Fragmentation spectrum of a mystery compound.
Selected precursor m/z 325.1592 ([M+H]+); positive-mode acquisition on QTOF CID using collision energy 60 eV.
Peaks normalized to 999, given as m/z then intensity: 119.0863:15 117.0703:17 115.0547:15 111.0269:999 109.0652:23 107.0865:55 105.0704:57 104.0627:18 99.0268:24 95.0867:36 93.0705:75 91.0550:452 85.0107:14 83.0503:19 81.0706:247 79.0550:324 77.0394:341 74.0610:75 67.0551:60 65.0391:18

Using [M+H]+, the arithmetic 325.1592 - 1.0073 gives 324.1519 Da for M.
Searched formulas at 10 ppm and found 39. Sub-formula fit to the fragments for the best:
C11H19F3N6O2 -0.7 ppm, 99%
C16H24N2O3S +3.6 ppm, 100%
C13H20N6O4 -8.3 ppm, 99%
The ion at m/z 99.0268 discriminates the candidates: C16H24N2O3S gives C5H7S+, while C13H20N6O4 offers no subformula.
Assigned: C16H24N2O3S; ppm error +3.6; rings + double bonds 6.
The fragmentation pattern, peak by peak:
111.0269 C6H7S+, loss of C10H18N2O3
105.0704 C8H9+, loss of C8H16N2O3S
93.0705 C7H9+, loss of C9H16N2O3S
91.0550 C7H7+, loss of C9H18N2O3S
81.0706 C6H9+, loss of C10H16N2O3S
79.0550 C6H7+, loss of C10H18N2O3S
77.0394 C6H5+, loss of C10H20N2O3S
74.0610 C3H8NO+, loss of C13H17NO2S
67.0551 C5H7+, loss of C11H18N2O3S
Explained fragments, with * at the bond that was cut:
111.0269 *CCc1ccsc1
74.0610 *CCNC(*)=O
Output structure O=C(NCCc1ccsc1)NC1CCOC2(CCOCC2)C1, formula C16H24N2O3S.
